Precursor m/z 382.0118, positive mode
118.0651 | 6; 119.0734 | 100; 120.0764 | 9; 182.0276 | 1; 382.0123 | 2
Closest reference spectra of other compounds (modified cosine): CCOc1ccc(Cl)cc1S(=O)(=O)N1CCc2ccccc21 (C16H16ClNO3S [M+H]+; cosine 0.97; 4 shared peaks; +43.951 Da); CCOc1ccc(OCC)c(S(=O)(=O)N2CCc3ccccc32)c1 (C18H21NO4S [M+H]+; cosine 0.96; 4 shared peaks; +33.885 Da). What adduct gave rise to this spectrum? [M+H]+. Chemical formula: C16H16BrNO3S. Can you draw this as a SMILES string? CCOc1ccc(Br)cc1S(=O)(=O)N1CCc2ccccc21. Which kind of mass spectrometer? Bruker timsTOF Pro 2. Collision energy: 20 eV. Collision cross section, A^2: 171.4.
